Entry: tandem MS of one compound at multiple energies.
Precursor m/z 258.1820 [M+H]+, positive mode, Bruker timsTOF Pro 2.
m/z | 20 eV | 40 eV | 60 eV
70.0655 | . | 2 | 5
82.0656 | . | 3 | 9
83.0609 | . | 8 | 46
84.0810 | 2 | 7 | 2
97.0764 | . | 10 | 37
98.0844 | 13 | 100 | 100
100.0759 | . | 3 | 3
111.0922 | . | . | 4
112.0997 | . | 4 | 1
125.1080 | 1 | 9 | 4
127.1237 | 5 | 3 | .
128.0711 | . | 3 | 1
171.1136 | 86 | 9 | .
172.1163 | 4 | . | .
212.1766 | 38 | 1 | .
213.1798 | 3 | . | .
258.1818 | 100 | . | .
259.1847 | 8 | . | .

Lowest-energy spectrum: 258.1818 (C12H24N3O3+) on top. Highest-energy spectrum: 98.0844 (C5H10N2+) on top.
- Interpreted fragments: 212.1766 C11H22N3O+, 171.1136 C8H15N2O2+, 98.0844 C5H10N2+, 97.0764 C5H9N2+, 83.0609 C4H7N2+
- What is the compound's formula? C12H23N3O3
- What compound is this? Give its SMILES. CC(C)NC(=O)CN1CCN(C(C)C(=O)O)CC1
